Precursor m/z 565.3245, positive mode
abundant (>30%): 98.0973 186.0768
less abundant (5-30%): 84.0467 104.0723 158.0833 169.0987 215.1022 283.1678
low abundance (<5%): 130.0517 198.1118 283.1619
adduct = [2M+H]+
formula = C14H22N2O4
fragments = 215.1022 C9H15N2O4+; 186.0768 C8H12NO4+; 169.0987 C8H13N2O2+; 104.0723 C4H10NO2+; 98.0973 C6H12N+
smiles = CCN(CC(=O)O)C(=O)C1CC(=O)N(C2CCCC2)C1
instrument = Bruker timsTOF Pro 2
collision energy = 60 eV
ccs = 228.1
